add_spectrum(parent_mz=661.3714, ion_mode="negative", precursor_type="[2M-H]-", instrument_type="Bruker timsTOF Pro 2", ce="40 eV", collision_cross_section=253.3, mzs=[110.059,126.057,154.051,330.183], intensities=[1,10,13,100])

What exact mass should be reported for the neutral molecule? 331.1896. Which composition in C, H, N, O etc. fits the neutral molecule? C18H25N3O3. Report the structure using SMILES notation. C1CCN(CC(=O)N2CCN(c3cccc(C)c3)CC2)C1C(=O)O. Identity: 1-{2-[4-(3-methylphenyl)piperazin-1-yl]-2-oxoethyl}pyrrolidine-2-carboxylic acid.
